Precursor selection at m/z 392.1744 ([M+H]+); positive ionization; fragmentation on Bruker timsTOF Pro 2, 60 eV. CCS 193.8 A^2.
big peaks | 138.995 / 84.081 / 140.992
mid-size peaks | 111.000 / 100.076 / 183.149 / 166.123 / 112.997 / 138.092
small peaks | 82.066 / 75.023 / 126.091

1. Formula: C20H26ClN3O3
2. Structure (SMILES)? CC(NC(=O)c1ccc(Cl)cc1)C(=O)N1CCC(N2CCCCC2=O)CC1
3. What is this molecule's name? 4-chloro-N-(1-oxo-1-{2-oxo-[1,4'-bipiperidin]-1'-yl}propan-2-yl)benzamide
